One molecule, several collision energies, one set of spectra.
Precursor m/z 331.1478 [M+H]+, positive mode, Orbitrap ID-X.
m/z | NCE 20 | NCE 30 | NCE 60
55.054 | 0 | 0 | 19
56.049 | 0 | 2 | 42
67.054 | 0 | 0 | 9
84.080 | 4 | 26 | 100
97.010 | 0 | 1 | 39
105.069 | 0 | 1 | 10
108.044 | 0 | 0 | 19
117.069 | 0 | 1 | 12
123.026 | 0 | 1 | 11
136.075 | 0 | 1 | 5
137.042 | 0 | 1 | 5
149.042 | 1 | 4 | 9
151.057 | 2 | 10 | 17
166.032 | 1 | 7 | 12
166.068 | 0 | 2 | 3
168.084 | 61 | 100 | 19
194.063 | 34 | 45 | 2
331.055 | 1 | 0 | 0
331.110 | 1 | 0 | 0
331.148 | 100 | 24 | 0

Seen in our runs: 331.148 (C18H23N2O2S+) tops the low-energy scan, 84.080 (C5H10N+) tops the high-energy scan.
Key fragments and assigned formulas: 194.063 C10H12NOS+; 168.084 C9H14NS+; 166.032 C8H8NOS+; 151.057 C9H11S+; 123.026 C7H7S+; 108.044 C6H6NO+; 97.010 C5H5S+; 84.080 C5H10N+. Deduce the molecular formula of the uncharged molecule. C18H22N2O2S. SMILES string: C1CC(c2cccs2)CCN1C(=O)Nc1ccc(OCC)cc1.
